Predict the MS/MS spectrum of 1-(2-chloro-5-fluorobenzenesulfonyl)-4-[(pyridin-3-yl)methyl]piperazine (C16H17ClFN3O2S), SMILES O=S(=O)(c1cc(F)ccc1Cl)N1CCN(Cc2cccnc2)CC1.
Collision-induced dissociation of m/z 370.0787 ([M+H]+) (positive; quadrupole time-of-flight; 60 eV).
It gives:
```text
65.0392:0.14
78.0349:0.05
80.0505:0.05
83.0604:0.05 C4H7N2+
92.0501:1.00
94.0656:0.80 C6H8N+
106.0657:0.03 C7H8N+
119.0593:0.03 C7H7N2+
121.0764:0.08 C7H9N2+
133.0762:0.02 C8H9N2+
135.0913:0.17 C8H11N2+
```
CCS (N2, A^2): 180.7
